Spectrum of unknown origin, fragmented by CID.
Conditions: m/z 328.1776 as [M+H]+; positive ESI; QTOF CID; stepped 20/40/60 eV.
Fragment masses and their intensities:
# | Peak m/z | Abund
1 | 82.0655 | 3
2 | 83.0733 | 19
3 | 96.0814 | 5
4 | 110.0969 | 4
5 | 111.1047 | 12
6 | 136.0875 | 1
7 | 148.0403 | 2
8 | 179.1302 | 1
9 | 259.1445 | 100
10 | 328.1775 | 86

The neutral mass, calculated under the [M+H]+ assumption, is 328.1776 - 1.0073 = 327.1703 Da.
Of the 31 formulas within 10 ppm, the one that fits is C17H21N5O2 (+2.4 ppm, RDBE 10).
So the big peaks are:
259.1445 C15H19N2O2+, loss of C2H3N3
111.1047 C7H13N+, loss of C10H9N4O2
110.0969 C7H12N+, loss of C10H10N4O2
96.0814 C6H10N+, loss of C11H12N4O2
83.0733 C5H9N+, loss of C12H13N4O2
82.0655 C5H8N+, loss of C12H14N4O2
Putative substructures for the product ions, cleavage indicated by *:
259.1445 *C1CCCCN1CCOc1ccc(C#N)cc1OC
111.1047 *CCN1CCCCC1*
110.0969 *CCN1CCCCC1*
96.0814 *CN1CCCCC1*
Identified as C1CCCC(c2nc[nH]n2)N1CCOc1ccc(C#N)cc1OC (molecular formula C17H21N5O2).
